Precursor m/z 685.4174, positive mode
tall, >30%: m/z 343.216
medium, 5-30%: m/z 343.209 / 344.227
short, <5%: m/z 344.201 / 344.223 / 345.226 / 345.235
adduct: [2M+H]+
neutral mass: 342.2056
formula: C19H26N4O2
instrument: Bruker timsTOF Pro 2
collision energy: 20 eV
ccs: 271.8
